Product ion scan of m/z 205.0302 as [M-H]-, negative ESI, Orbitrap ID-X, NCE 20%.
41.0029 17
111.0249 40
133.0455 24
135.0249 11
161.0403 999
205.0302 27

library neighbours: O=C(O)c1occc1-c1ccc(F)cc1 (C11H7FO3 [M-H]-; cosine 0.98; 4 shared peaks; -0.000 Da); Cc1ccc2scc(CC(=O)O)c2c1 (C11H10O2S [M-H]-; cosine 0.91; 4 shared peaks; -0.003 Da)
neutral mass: 206.0379
formula: C11H7FO3
smiles: O=C(O)c1cc(F)ccc1-c1ccoc1
